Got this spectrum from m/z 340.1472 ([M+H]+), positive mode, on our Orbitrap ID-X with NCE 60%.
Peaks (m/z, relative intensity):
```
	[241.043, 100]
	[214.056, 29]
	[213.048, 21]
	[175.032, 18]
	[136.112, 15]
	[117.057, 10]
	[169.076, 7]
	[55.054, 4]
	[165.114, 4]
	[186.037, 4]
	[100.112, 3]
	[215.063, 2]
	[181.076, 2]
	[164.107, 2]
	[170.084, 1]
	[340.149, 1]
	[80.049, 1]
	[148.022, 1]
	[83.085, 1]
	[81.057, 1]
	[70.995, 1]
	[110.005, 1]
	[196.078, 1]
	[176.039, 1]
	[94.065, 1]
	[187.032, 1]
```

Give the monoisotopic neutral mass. 339.1405. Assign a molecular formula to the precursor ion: C19H22N3OS+. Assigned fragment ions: 241.043 C13H9N2OS+; 214.056 C12H10N2S+; 213.048 C12H9N2S+; 55.054 C4H7+. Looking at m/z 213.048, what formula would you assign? C12H9N2S+. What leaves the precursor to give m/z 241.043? C6H13N. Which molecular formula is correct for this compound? C19H21N3OS. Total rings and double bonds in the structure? 11. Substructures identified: amide; benzene ring; piperidine; imidazole; thiazole. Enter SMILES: CC1CCN(C(=O)Cc2csc3nc(-c4ccccc4)cn23)CC1.
